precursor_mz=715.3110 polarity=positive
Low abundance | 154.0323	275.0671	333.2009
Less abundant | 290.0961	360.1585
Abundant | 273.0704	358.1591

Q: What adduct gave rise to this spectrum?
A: [2M+H]+
Q: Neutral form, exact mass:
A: 357.1511
Q: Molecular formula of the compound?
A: C19H23N3O2S
Q: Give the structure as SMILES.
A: CCCc1ncc(C(=O)Nc2ccc(C(=O)NC3CCCC3)cc2)s1
Q: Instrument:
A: Bruker timsTOF Pro 2
Q: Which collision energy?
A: 20/40/60 eV combined
Q: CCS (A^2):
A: 285.4
